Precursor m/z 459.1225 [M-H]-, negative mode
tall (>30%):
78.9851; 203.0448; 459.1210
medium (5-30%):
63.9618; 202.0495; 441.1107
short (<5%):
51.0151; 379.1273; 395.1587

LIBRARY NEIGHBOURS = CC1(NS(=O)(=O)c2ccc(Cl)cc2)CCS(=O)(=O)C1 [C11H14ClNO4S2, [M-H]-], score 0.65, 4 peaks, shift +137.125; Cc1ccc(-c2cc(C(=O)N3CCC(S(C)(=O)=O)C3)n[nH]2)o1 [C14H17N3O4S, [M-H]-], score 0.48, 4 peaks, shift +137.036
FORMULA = C22H24N2O7S
FRAGMENTS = 203.0448 C10H7N2O3-, 202.0495 C11H8NO3-, 78.9851 CH3O2S-
CLASS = Isoindolines
SMILES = c1ccc2c(c1NC(C)=O)C(=O)N(C(CS(C)(=O)=O)c1ccc(OC)c(OCC)c1)C2=O
NAME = Apremilast
INSTRUMENT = Orbitrap ID-X
COLLISION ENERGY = NCE 20%
